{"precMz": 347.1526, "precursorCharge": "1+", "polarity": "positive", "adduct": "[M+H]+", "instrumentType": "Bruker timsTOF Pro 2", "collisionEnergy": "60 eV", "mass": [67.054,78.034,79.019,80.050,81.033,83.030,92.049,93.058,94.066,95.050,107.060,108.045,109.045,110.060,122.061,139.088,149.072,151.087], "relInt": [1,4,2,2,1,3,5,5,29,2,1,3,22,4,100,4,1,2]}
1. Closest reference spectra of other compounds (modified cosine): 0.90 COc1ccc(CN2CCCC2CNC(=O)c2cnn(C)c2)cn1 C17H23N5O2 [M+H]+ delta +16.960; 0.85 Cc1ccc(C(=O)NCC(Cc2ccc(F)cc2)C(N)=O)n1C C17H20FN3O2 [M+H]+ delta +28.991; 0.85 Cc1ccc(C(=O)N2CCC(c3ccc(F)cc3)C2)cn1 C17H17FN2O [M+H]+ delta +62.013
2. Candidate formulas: C16H27Cl2F3 (+3.3 ppm), C11H27ClN4O4S (+3.4 ppm), C17H19FN4O3 (+3.5 ppm); 69 CHNOPSFCl formulas within 10 ppm
3. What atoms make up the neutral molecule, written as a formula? C17H19FN4O3
4. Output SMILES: COc1ccc(CNC(=O)CNC(=O)NCc2ccc(F)cc2)cn1
